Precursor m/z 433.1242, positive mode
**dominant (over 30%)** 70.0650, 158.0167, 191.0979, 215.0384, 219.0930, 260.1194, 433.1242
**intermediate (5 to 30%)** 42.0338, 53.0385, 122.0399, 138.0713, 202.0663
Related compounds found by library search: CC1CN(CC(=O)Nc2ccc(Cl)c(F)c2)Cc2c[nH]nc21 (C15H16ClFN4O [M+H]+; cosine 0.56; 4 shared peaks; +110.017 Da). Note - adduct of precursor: [M+H]+. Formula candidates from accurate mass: C18H22F2N2O6S (+0.6 ppm), C11H22F2N8O4S2 (-1.0 ppm), C21H19ClF2N4O2 (+1.1 ppm), C16H27F2O7PS (-3.2 ppm), C13H25FN4O7S2 (+4.8 ppm); 137 CHNOPSFCl formulas within 5 ppm. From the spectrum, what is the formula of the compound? C21H19ClF2N4O2. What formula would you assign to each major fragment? 260.1194 C14H15FN3O+, 191.0979 C11H12FN2+, 158.0167 C7H6ClFN+. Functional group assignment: amide; lactam; tertiary amine; benzene ring; piperidine; aryl fluoride; aryl chloride. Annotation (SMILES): O=C(CN1CCC2(CC1)N=C(c1cccc(F)c1)C(=O)N2)Nc1ccc(F)c(Cl)c1. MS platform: Orbitrap ID-X, MSn scans merged into one pseudo-MS2. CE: merged NCE 20/30/40/60.
